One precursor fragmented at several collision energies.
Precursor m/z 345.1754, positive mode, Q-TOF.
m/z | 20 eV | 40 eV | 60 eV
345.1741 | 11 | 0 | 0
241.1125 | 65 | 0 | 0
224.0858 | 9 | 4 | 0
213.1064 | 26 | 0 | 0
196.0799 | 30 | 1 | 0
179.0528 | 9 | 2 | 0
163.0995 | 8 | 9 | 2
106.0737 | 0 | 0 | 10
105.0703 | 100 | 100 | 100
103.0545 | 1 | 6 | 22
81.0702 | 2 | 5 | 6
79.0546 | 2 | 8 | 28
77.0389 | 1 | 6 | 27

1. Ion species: [M+H]+
2. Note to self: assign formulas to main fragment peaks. 241.1125 C10H17N4OS+; 105.0703 C8H9+; 103.0545 C8H7+; 79.0546 C6H7+; 77.0389 C6H5+
3. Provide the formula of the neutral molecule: C18H24N4OS
4. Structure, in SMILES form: Cc1nnsc1C(=O)NCC1(NC(C)c2ccccc2)CCCC1
